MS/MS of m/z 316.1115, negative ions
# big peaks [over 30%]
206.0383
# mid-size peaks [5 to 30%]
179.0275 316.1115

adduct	[M-H]-
formula	C16H19N3O2S
smiles	CC(=O)Nc1ccc2nc(NC(=O)C3CCCCC3)sc2c1
instrument	Orbitrap ID-X
collision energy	NCE 45
